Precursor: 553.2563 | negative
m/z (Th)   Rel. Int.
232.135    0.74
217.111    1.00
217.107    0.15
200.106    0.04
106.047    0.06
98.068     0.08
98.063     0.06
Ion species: [2M-H]-. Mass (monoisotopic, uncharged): 277.1314. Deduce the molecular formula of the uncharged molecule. C15H19NO4. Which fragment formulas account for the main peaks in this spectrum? 232.135 C14H18NO2-, 217.111 C13H15NO2-, 98.063 C5H8NO-. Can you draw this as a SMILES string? O=C(O)c1ccc(CCNC(=O)C2CCC2)c(OC)c1. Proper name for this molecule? 4-[2-(cyclobutylformamido)ethyl]-3-methoxybenzoic acid. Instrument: Bruker timsTOF Pro 2. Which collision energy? 60 eV. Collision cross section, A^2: 229.4.
